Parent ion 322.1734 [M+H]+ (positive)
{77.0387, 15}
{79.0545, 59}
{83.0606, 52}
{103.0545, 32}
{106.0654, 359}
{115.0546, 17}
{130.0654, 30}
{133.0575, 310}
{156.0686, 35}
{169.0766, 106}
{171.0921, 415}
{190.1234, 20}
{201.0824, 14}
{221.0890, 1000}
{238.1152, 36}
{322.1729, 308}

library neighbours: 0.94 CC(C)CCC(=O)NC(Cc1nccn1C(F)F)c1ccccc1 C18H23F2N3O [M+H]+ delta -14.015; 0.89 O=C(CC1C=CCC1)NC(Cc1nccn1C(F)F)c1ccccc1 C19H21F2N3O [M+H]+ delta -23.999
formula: C17H21F2N3O
precursor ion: C17H22F2N3O+
rdbe: 8
smiles: CCCCC(=O)NC(Cc1nccn1C(F)F)c1ccccc1
instrument: Bruker timsTOF Pro 2
collision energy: stepped 20/40/60 eV
ccs: 177.6
